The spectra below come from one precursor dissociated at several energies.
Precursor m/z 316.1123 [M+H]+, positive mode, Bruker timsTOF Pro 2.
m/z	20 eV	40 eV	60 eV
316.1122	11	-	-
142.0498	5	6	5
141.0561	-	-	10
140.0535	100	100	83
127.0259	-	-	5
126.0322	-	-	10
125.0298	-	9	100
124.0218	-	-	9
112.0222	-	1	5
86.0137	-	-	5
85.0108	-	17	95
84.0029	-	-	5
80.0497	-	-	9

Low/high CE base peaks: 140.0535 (C7H10NS+) / 125.0298 (C6H7NS+).
FRAGMENTS	140.0535 C7H10NS+, 125.0298 C6H7NS+
FORMULA	C16H17N3O2S
SMILES	CCc1nc(C(C)NC(=O)COc2ccccc2C#N)cs1
